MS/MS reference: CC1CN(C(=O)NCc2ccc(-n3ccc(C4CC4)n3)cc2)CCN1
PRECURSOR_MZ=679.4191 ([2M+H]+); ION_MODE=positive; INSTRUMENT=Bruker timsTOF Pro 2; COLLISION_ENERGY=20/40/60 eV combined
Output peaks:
101.1078 | 100 C5H13N2+
197.1077 | 35 C13H13N2+
212.0947 | 7
340.2137 | 44 C19H26N5O+
